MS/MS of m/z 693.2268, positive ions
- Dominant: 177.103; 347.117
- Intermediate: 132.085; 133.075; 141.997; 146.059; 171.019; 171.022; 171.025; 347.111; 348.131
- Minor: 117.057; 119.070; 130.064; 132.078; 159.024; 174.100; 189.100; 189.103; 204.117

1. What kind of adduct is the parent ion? [2M+H]+
2. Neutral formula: C16H18N4O3S
3. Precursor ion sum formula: C32H37N8O6S2+
4. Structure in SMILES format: CN1C(=O)CC(CNS(=O)(=O)c2cccnc2)C1c1cccnc1
5. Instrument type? Bruker timsTOF Pro 2
6. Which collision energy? 60 eV
7. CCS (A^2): 258.1
